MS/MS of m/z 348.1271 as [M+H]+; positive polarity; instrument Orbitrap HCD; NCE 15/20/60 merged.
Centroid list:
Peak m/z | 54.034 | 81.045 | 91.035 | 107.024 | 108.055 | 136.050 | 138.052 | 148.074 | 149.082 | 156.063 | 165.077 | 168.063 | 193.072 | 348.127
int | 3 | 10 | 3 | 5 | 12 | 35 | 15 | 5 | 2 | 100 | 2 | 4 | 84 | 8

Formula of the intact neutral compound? C13H16F3N5O3
Give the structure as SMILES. Cn1c(=O)c2[nH]c(CN3CCC(O)(C(F)(F)F)C3)nc2n(C)c1=O
